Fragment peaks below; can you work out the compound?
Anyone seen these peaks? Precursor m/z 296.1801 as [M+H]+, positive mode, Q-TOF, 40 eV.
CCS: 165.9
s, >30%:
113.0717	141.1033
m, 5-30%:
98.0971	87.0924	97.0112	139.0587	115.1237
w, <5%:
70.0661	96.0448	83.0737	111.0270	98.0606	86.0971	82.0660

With [M+H]+ as the ion type, we get M = 296.1801 - 1.0073 = 295.1728.
Mass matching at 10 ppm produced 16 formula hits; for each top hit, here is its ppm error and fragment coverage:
C12H26FN3O2S -0.5 ppm, 90%
C15H25N3OS +3.4 ppm, 100%
C12H23F2N3O3 +7.0 ppm, 90%
C8H22FN9S +8.6 ppm, 34%
C12H21N7O2 -9.7 ppm, 92%
Fragment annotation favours C15H25N3OS, with a +3.4 ppm error and RDBE of 5.
So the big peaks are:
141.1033 C7H13N2O+, loss of C8H13NS
139.0587 C8H11S+, loss of C7H15N3O
115.1237 C6H15N2+, loss of C9H11NOS
113.0717 C5H9N2O+, loss of C10H17NS
98.0971 C6H12N+, loss of C9H14N2OS
87.0924 C4H11N2+, loss of C11H15NOS
70.0661 C4H8N+, loss of C11H18N2OS; pyrrolinium (proline/pyrrolidine immonium)
Substructures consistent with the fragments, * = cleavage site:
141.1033 *C(=O)N1CCC(N(C)C)C1
139.0587 *CC(C)(C)c1cccs1
115.1237 *N1CCC(N(C)C)C1
113.0717 *NC(=O)N1CCC(*)C1
Pretty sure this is CN(C)C1CCN(C(=O)NCC(C)(C)c2cccs2)C1 - formula checks out as C15H25N3OS.
